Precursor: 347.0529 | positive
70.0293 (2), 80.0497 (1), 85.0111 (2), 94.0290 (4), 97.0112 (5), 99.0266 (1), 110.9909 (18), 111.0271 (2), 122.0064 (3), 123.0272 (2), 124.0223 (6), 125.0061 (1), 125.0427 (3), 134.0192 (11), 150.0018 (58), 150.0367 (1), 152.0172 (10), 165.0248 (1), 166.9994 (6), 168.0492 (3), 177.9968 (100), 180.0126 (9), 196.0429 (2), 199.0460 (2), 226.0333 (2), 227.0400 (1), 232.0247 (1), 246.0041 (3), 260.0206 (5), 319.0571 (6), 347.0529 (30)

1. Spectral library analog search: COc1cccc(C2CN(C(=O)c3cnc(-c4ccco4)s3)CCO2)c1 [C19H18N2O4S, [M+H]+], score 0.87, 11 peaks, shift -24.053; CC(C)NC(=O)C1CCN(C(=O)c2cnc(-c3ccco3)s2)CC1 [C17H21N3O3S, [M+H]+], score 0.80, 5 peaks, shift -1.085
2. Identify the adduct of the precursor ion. [M+H]+
3. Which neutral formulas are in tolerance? C11H17F2O6PS (+1.4 ppm), C12H13F2N4O2PS (-2.5 ppm), C16H14N2O3S2 (+3.0 ppm), C9H12F6O7 (-9.0 ppm); 133 CHNOPSFCl formulas within 10 ppm
4. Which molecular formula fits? C16H14N2O3S2
5. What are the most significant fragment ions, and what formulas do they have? 319.0571 C15H15N2O2S2+, 180.0126 C8H6NO2S+, 177.9968 C8H4NO2S+, 152.0172 C7H6NOS+, 150.0018 C7H4NOS+, 134.0192 C8H6S+, 124.0223 C6H6NS+, 110.9909 C5H3OS+
6. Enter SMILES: O=C(c1cnc(-c2ccco2)s1)N1CCOC(c2ccsc2)C1
7. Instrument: Bruker timsTOF Pro 2
8. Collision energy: 40 eV
9. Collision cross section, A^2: 180.6
